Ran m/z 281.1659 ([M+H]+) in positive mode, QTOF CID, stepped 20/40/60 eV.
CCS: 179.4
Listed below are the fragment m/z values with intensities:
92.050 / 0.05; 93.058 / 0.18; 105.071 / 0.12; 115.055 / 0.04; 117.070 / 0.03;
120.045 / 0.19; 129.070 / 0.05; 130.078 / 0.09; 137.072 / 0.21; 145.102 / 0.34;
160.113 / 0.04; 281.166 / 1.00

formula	C18H20N2O
smiles	Cc1ccc2c(c1)C(NC(=O)Cc1cccnc1)C(C)C2
name	N-(2,6-dimethyl-2,3-dihydro-1H-inden-1-yl)-2-(pyridin-3-yl)acetamide
